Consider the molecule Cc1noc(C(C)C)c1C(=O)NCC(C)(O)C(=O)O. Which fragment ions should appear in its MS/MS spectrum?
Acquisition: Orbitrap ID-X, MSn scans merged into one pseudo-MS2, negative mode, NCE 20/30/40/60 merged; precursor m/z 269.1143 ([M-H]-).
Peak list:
intense (over 30%):
269.1149 223.1087
moderate (5 to 30%):
41.9982 98.0247 167.0823 124.0768
faint (up to 5%):
70.0297 251.1037
